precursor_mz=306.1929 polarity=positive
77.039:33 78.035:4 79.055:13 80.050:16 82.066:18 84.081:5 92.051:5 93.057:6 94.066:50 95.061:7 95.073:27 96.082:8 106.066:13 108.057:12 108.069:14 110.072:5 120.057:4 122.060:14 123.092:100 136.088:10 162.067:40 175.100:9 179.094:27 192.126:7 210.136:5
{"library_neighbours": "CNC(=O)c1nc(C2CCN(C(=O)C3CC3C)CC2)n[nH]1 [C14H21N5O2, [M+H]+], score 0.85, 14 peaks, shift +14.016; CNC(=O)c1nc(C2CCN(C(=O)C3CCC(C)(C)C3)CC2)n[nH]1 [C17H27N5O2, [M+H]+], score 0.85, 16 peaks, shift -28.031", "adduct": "[M+H]+", "formula": "C15H23N5O2", "precursor_ion": "C15H24N5O2+", "fragments": "179.094 C8H11N4O+; 162.067 C8H8N3O+; 95.073 C6H9N+; 94.066 C6H8N+; 77.039 C6H5+", "smiles": "CNC(=O)c1nc(C2CCN(C(=O)CC3CC3C)CC2)n[nH]1", "instrument": "Bruker timsTOF Pro 2", "collision_energy": "60 eV", "ccs": "170.2"}
